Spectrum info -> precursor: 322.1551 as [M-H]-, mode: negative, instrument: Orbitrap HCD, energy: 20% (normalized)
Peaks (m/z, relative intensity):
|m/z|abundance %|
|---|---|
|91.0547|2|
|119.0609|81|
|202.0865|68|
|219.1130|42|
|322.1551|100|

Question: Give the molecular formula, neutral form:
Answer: C19H21N3O2
Question: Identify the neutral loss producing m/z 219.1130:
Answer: C7H5N
Question: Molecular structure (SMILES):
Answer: O=C(NC(C(=O)NN=Cc1ccccc1)C(C)C)c1ccccc1
